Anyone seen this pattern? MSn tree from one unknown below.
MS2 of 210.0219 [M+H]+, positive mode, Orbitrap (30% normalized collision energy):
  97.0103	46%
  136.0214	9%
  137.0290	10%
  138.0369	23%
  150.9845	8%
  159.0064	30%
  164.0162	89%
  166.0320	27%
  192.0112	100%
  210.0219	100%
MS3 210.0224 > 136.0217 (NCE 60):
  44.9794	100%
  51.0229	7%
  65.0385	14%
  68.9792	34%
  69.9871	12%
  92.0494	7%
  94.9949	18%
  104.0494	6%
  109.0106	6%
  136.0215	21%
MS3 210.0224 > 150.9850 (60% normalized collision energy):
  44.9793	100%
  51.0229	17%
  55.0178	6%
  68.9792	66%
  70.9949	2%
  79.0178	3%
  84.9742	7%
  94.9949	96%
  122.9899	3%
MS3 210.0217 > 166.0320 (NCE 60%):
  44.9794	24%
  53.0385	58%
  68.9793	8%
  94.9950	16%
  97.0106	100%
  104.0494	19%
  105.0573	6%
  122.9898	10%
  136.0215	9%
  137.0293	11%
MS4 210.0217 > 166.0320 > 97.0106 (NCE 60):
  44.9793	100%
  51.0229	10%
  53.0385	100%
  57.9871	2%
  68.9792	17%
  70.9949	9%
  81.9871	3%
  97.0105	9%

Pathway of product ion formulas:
C9H8NO3S+ -(C2H2O3)-> C7H6NS+
C9H8NO3S+ -(C2H5NO)-> C7H3O2S+
C9H8NO3S+ -(CO2)-> C8H8NOS+
Formula	C9H7NO3S
Smiles	Cc1nc(-c2cc(C(=O)O)co2)cs1
